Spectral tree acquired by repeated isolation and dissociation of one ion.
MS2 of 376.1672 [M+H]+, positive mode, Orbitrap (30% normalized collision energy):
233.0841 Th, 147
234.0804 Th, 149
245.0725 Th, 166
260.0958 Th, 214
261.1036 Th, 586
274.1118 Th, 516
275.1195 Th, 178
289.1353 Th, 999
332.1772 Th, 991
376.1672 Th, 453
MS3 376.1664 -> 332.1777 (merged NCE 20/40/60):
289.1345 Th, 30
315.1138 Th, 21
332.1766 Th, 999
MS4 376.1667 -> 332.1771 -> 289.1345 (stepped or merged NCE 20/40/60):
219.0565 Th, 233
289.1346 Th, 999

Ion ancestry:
C19H23FN3O4+ -(CO2)-> C18H23FN3O2+ -(C2H5N)-> C16H18FN2O2+
1. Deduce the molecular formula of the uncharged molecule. C19H22FN3O4
2. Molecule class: Quinolines and derivatives / Quinoline carboxylic acids
3. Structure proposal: COc1c(N2CCNC(C)C2)c(F)cc2c(=O)c(C(=O)O)cn(C3CC3)c12
4. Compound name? Gatifloxacin
